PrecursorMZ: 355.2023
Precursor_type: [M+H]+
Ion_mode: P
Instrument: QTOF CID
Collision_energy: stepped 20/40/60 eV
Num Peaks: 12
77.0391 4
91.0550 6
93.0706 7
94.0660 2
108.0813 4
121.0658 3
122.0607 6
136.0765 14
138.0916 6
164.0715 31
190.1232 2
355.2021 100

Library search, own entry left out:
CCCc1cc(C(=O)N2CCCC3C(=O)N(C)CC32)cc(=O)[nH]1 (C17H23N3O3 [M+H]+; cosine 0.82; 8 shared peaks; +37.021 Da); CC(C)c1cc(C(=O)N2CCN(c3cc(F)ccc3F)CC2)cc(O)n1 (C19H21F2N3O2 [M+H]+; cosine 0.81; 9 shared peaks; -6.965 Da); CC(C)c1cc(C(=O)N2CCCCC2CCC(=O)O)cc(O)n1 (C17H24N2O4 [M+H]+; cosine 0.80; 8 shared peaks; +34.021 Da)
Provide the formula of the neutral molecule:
C21H26N2O3
Any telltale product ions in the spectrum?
91.0550 = benzyl/tropylium, 77.0391 = phenyl
Suggested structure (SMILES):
COc1cccc(C2CCN(C(=O)c3cc(O)nc(C(C)C)c3)CC2)c1
Compound:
4-[4-(3-methoxyphenyl)piperidine-1-carbonyl]-6-(propan-2-yl)pyridin-2-ol
